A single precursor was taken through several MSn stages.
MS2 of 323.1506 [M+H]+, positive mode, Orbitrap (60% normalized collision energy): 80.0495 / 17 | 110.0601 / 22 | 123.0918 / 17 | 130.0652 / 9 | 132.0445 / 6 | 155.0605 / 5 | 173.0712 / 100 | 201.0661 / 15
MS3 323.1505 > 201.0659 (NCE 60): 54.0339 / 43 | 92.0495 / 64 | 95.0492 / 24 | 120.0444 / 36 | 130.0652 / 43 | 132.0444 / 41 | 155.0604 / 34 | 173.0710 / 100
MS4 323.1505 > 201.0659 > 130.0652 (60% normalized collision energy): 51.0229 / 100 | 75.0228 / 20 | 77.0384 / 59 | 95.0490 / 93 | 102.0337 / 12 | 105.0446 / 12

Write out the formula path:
C18H19N4O2+ -(C7H10N2)-> C11H9N2O2+
- What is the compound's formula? C18H18N4O2
- Predicted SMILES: CN(Cc1ccccn1)C(=O)CCc1nc2ccccc2c(=O)[nH]1
